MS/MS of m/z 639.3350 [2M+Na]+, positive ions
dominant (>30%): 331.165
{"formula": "C16H24N2O4", "instrument": "Bruker timsTOF Pro 2", "collision_energy": "stepped 20/40/60 eV", "ccs": "261.5"}
